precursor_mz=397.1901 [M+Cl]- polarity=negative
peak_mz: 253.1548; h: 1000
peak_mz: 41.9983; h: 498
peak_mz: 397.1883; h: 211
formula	C20H30N2O4
diagnostic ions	41.9983 = cyanate
smiles	CCCCC(C=O)NC(=O)C(CC(C)C)NC(=O)OCc1ccccc1
name	calpeptin
instrument	Orbitrap ID-X, MSn scans merged into one pseudo-MS2
collision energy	merged NCE 15/20/40/60
